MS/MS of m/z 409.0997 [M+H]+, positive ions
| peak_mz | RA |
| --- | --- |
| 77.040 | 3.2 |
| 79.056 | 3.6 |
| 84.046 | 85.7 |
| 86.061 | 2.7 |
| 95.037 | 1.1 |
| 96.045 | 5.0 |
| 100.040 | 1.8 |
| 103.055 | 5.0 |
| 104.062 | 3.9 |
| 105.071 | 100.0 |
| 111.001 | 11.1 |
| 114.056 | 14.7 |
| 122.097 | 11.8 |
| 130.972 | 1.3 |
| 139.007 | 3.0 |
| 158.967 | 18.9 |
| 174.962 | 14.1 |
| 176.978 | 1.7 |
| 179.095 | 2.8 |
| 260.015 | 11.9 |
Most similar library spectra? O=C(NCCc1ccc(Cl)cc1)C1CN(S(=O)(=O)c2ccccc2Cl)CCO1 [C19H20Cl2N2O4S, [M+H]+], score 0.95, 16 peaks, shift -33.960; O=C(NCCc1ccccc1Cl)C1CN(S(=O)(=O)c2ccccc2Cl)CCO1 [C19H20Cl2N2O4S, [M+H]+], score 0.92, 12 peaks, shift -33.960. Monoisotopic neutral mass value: 408.0911. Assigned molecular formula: C19H21ClN2O4S. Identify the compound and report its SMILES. O=C(NCCc1ccccc1)C1CN(S(=O)(=O)c2ccccc2Cl)CCO1. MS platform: Bruker timsTOF Pro 2. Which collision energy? 40 eV. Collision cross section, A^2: 187.1.
